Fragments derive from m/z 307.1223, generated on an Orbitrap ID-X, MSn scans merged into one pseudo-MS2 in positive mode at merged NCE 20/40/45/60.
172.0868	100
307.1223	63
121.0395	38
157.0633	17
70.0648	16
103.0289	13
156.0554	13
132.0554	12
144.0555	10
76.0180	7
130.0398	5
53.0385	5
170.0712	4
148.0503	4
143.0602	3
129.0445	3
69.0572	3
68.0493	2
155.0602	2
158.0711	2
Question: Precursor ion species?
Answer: [M+H]+
Question: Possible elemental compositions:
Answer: C14H18N4O2S (-0.1 ppm), C15H24Cl2O2 (-1.0 ppm), C13H22O6S (+4.3 ppm); 22 CHNOPSFCl formulas within 5 ppm
Question: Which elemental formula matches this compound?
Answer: C14H18N4O2S
Question: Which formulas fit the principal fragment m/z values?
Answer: 172.0868 C10H10N3+; 157.0633 C9H7N3+; 156.0554 C9H6N3+; 144.0555 C8H6N3+; 132.0554 C7H6N3+; 103.0289 C6H3N2+; 76.0180 C5H2N+; 70.0648 C4H8N+
Question: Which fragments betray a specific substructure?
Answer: 70.0648 = pyrrolinium (proline/pyrrolidine immonium)
Question: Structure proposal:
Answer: CN(C1CCN(c2ccc(C#N)cn2)C1)S(=O)(=O)C1CC1
